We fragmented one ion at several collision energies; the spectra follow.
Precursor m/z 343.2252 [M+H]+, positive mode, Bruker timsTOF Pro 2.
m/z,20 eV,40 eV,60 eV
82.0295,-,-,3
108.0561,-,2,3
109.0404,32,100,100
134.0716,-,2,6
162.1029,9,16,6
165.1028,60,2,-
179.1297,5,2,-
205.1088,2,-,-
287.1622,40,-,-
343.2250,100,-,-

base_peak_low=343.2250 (C18H27N6O+); base_peak_high=109.0404 (C5H5N2O+)
1. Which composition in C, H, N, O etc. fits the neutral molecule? C18H26N6O
2. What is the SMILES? Cc1c(C(=O)NC2CCCN(c3ncccn3)C2)cnn1C(C)(C)C
